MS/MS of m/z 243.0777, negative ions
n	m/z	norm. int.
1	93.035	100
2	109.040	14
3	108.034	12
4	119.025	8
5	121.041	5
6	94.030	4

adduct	[M-H]-
neutral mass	244.0848
candidate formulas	C5H14ClFN6O2 (-0.4 ppm), C13H12N2O3 (+0.8 ppm), C7H17ClN2O5 (+9.7 ppm); 21 CHNOPSFCl formulas within 10 ppm
formula	C13H12N2O3
smiles	O=C(COc1ccccc1)Nc1cccnc1O
instrument	Bruker timsTOF Pro 2
collision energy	60 eV
ccs	155.7
